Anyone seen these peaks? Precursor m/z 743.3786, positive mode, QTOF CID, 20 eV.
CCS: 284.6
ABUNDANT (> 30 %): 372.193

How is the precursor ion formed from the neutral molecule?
[2M+H]+
How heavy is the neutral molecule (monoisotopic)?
371.1845
Neutral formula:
C20H25N3O4
Write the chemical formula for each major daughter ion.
372.193 C20H26N3O4+
